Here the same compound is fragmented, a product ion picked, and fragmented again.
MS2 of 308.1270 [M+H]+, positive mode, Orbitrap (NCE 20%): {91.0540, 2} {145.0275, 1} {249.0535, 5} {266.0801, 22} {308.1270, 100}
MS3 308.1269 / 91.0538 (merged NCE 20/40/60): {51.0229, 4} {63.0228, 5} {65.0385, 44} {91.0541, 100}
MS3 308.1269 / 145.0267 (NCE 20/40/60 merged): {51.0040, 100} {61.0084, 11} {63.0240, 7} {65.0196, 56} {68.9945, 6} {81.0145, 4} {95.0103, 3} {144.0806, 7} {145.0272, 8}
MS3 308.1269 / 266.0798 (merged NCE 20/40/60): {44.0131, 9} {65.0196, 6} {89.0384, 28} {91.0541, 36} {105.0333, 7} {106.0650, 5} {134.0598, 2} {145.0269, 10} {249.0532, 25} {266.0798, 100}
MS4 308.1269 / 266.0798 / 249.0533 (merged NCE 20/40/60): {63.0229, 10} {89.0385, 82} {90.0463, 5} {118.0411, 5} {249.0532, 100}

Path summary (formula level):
C14H18F4NO2+, minus C7H11F4NO2 gives C7H7+
C14H18F4NO2+, minus C10H13NO gives C4H5F4O+
C14H18F4NO2+, minus C3H6 gives C11H12F4NO2+, minus H3N gives C11H9F4O2+
1. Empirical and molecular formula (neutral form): C14H17F4NO2
2. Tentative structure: CC(C)NC(=O)c1ccc(COCC(F)(F)C(F)F)cc1
